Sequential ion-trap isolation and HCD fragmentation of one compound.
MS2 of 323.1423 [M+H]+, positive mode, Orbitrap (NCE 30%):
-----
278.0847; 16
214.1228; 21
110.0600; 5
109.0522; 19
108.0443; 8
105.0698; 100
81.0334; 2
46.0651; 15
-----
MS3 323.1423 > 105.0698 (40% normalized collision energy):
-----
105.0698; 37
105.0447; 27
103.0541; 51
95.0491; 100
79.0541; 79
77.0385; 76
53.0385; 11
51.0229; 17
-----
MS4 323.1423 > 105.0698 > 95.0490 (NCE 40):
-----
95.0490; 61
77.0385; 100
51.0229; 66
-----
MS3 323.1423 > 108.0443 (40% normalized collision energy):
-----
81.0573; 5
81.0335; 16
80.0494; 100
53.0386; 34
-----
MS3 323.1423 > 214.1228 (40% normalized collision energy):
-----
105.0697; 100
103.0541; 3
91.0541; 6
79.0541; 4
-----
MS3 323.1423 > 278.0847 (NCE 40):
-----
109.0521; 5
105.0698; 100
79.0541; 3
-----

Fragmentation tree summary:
C16H23N2O3S+ -(C8H14N2O3S)-> C8H9+
C16H23N2O3S+ -(C10H17NO2S)-> C6H6NO+
C16H23N2O3S+ -(C2H7N)-> C14H16NO3S+
1. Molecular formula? C16H22N2O3S
2. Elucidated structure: CN(C)C(CNS(=O)(=O)CCc1ccccc1)c1ccco1
